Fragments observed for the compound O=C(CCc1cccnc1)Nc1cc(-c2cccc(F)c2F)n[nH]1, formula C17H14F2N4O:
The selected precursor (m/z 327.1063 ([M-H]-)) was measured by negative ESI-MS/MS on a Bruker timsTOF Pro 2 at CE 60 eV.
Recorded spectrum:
Peak m/z | Relative intensity % | annotation
93.0144 | 8 | C6H2F-
99.0233 | 9 | 
99.0263 | 11 | 
113.0207 | 51 | C6H3F2-
119.0302 | 66 | 
119.0361 | 11 | 
194.0535 | 100 | C9H6F2N3-
220.0316 | 21 | 
Collision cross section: 179.0
